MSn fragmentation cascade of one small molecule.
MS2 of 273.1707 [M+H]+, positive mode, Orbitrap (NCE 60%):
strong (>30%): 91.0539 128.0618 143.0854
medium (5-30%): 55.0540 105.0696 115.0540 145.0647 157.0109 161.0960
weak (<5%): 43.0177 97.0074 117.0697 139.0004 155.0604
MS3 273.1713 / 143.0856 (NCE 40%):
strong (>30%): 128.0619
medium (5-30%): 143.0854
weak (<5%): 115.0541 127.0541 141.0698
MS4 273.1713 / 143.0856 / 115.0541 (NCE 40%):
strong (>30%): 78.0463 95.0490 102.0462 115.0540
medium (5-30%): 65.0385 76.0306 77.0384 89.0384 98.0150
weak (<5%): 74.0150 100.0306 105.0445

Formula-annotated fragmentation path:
C15H21N4O+, minus C4H10N4O gives C11H11+, minus C2H4 gives C9H7+
What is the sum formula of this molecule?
C15H20N4O
Tentative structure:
[nH]1ncnc1CN(C)C(=O)c1ccccc1C(C)(C)C
